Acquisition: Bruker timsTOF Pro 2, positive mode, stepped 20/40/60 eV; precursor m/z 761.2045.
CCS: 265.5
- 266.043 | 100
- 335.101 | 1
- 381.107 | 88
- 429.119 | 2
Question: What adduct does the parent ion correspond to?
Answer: [2M+H]+
Question: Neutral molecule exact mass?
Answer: 380.0984
Question: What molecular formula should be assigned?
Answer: C18H15F3N2O4
